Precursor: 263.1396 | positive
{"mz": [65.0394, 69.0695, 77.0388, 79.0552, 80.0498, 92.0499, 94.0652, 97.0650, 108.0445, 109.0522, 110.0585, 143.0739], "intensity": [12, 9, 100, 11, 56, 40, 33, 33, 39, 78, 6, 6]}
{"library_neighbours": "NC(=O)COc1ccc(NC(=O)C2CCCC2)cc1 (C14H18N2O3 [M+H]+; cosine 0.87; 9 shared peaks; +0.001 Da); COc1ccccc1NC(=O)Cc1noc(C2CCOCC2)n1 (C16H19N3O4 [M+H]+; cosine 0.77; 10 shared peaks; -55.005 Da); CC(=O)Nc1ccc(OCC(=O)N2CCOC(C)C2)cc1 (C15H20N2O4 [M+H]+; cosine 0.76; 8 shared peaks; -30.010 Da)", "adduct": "[M+H]+", "formula": "C14H18N2O3", "precursor_ion": "C14H19N2O3+", "fragments": "109.0522 C6H7NO+, 108.0445 C6H6NO+, 92.0499 C6H6N+, 80.0498 C5H6N+, 77.0388 C6H5+", "diagnostic_ions": "77.0388 = phenyl", "name": "(1S)-N-[4-(carbamoylmethoxy)phenyl]-2,2-dimethylcyclopropane-1-carboxamide", "smiles": "CC1(C)CC1C(=O)Nc1ccc(OCC(N)=O)cc1", "instrument": "Bruker timsTOF Pro 2", "collision_energy": "60 eV", "ccs": "166.9"}
